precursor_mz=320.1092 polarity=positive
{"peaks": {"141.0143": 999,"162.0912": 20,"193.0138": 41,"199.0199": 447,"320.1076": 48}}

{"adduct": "[M+H]+", "formula": "C17H15F2NO3", "rdbe": "10", "groups": "ester, amide, benzene ring, aryl fluoride", "smiles": "CCc1ccc(NC(=O)COC(=O)c2c(F)cccc2F)cc1", "instrument": "Orbitrap ID-X", "collision_energy": "NCE 15%"}
